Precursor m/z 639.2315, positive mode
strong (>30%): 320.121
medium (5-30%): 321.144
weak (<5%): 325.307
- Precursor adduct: [2M+H]+
- Which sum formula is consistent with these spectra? C16H15F2N3O2
- MS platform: Bruker timsTOF Pro 2
- Collision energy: 20 eV
- CCS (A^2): 285.4
